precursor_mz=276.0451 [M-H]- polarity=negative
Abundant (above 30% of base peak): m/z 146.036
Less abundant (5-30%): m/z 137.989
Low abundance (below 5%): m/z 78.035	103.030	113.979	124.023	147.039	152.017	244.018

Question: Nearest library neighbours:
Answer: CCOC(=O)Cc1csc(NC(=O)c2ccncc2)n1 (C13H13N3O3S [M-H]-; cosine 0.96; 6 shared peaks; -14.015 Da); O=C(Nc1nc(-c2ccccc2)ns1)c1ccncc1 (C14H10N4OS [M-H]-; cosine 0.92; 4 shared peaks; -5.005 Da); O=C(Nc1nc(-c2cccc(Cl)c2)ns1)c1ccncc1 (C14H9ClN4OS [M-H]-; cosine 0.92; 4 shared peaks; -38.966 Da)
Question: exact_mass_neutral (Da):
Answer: 277.0521
Question: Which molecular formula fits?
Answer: C12H11N3O3S
Question: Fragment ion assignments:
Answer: 244.018 C11H6N3O2S-; 137.989 C5H2N2OS-; 78.035 C5H4N-
Question: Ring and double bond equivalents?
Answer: 9
Question: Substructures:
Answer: ester; amide; methoxy; pyridine; thiazole
Question: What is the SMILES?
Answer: COC(=O)Cc1csc(NC(=O)c2ccncc2)n1
Question: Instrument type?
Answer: Bruker timsTOF Pro 2
Question: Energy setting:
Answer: 40 eV
Question: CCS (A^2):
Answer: 164.8
